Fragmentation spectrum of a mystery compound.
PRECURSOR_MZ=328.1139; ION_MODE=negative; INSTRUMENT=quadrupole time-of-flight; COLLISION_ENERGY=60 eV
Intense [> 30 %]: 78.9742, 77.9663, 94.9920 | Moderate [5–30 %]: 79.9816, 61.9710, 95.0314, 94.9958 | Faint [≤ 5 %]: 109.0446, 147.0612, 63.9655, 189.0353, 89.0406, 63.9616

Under [M-H]-, neutral M equals 328.1139 + 1.0073 = 329.1212 Da.
51 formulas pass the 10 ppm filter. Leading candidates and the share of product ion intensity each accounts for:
C14H20FN3O3S +0.7 ppm, 99%
C11H21F2N3O4S -2.8 ppm, 99%
C8H21FN7O2PS +3.9 ppm, 99%
C10H19F3N5O2P -5.1 ppm, 98%
C15H21FNO4P +5.9 ppm, 99%
Explained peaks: C14H20FN3O3S ties C11H21F2N3O4S. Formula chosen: C14H20FN3O3S (+0.7 ppm, RDBE 6).
Peak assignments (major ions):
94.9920 H3N2O2S-, loss of C14H16FNO
79.9816 H2NO2S-, loss of C14H17FN2O
78.9742 HNO2S-, loss of C14H18FN2O
77.9663 NO2S-, loss of C14H19FN2O
61.9710 NOS-, loss of C14H19FN2O2
Pieces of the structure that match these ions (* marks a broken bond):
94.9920 *N(*)S(N)(=O)=O
79.9816 *S(N)(=O)=O
78.9742 *S(N)(=O)=O
77.9663 *S(N)(=O)=O
Confirmed: CN(Cc1cccc(F)c1)C(=O)C1CCN(S(N)(=O)=O)CC1 (C14H20FN3O3S).
